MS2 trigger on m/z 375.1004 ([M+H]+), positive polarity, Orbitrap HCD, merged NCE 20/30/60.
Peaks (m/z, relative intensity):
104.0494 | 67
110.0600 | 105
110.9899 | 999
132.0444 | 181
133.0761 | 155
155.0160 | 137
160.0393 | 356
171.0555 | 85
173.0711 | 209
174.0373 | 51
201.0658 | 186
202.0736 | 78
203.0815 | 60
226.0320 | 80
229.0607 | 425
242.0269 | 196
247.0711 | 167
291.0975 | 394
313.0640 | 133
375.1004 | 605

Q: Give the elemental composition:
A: C18H18N2O5S
Q: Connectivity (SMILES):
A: O=C(C1=C(O)C(=O)N(CCOCCO)C1c1ccccn1)c1cccs1
